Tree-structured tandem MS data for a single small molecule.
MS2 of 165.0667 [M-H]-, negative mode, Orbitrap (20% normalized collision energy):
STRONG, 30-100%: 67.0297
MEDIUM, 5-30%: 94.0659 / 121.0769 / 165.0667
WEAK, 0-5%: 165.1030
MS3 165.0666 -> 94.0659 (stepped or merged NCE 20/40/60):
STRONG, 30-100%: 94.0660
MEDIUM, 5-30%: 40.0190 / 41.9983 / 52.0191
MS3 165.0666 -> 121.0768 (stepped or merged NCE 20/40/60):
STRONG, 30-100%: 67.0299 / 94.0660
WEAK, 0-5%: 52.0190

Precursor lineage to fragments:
C8H9N2O2- -(CO2)-> C7H9N2-
Which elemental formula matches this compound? C8H10N2O2. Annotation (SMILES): O=C(O)c1ccnn1CC1CC1.
